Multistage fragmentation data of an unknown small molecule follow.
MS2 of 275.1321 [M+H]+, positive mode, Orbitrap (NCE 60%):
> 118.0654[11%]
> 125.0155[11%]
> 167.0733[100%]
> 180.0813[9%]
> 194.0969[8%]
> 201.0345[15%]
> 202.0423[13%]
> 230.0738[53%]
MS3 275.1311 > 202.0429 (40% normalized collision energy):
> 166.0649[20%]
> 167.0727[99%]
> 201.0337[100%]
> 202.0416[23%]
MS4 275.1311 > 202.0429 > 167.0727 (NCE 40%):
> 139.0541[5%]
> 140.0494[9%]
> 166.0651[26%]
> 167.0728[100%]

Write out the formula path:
C16H20ClN2+ -(C4H11N)-> C12H9ClN+ -(Cl)-> C12H9N+
Formula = C16H19ClN2
Class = Pyridines and derivatives / Pheniramines
Smiles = CN(C)CCC(c1ccc(Cl)cc1)c1ccccn1
Name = Dexchlorpheniramine
